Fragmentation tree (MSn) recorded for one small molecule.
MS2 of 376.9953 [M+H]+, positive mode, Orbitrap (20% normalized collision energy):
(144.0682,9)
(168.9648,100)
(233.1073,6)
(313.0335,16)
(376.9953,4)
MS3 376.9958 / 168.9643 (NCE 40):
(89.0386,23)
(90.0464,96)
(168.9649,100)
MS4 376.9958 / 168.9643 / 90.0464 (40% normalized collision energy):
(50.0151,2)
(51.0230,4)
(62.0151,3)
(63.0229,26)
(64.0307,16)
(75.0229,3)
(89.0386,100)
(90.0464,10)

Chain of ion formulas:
C16H14BrN2O2S+, minus C9H8N2O2S gives C7H6Br+, minus Br gives C7H6+
FORMULA: C16H13BrN2O2S
SMILES: O=S(=O)(Cc1ccc(Br)cc1)Nc1cccc2cccnc12
